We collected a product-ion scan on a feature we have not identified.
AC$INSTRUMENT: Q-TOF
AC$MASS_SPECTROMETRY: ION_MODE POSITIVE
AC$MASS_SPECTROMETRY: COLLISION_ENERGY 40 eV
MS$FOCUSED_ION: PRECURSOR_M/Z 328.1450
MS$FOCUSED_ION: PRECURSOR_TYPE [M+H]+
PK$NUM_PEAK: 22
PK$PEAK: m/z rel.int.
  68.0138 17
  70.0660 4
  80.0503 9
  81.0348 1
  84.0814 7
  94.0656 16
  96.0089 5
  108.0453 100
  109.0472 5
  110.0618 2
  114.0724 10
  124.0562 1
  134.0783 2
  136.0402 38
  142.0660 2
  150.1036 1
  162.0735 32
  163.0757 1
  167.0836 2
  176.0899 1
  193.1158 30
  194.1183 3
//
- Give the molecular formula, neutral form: C15H19F2N3O3
- Structural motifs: amide
- Molecular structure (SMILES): CN(C(=O)c1conc1C1CC1)C1CC(NC(=O)C(C)(F)F)C1
- Exam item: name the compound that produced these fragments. 3-cyclopropyl-N-[3-(2,2-difluoropropanamido)cyclobutyl]-N-methyl-1,2-oxazole-4-carboxamide
